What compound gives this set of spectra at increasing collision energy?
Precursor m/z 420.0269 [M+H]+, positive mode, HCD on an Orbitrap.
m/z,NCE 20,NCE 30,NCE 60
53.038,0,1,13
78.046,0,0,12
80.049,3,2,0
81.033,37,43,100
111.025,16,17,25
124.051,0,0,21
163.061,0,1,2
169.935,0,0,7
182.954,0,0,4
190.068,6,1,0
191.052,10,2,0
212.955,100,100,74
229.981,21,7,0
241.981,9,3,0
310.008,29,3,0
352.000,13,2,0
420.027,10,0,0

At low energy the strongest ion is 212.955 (C8H6BrO2+), but at high energy 81.033 (C5H5O+) outgrows it.
Q: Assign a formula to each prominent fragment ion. 352.000 C15H15BrNO2S+; 310.008 C13H13BrNO3+; 229.981 C8H9BrNO2+; 212.955 C8H6BrO2+; 111.025 C6H7S+; 81.033 C5H5O+; 78.046 C6H6+; 53.038 C4H5+. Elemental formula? C19H18BrNO3S. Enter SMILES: c1cc(OC)cc(C(=O)N(CCc2cccs2)Cc2ccoc2)c1Br.
